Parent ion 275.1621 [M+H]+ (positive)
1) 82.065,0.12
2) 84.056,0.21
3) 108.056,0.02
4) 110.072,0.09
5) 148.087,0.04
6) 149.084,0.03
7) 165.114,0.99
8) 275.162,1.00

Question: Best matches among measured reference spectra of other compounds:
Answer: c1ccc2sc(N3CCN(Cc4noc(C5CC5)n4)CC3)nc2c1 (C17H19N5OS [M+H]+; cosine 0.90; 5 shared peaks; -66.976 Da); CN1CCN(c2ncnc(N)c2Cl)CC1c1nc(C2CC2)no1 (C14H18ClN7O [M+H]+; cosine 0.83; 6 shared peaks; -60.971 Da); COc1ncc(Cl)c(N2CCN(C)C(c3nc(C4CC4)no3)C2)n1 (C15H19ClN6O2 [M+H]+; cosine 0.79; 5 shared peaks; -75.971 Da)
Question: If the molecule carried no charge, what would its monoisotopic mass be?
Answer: 274.1542
Question: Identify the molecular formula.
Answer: C13H18N6O
Question: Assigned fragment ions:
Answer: 165.114 C8H13N4+; 148.087 C8H10N3+; 110.072 C5H8N3+; 84.056 C3H6N3+; 82.065 C5H8N+
Question: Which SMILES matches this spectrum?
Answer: c1c[nH]c(N2CCN(Cc3noc(C4CC4)n3)CC2)n1
Question: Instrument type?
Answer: Bruker timsTOF Pro 2
Question: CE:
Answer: 20 eV
Question: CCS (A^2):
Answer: 164.6
